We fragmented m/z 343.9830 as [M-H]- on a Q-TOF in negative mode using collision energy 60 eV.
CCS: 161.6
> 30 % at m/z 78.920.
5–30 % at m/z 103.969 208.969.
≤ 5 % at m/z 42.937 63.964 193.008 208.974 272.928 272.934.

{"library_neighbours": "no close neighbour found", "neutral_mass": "344.9895", "formula": "C10H12BrN5O2S", "precursor_ion": "C10H11BrN5O2S-", "diagnostic_ions": "78.920 = bromide", "groups": "sulfonamide; benzene ring; aryl bromide", "smiles": "Cc1c(Br)cccc1S(=O)(=O)NCc1nnn(C)n1"}
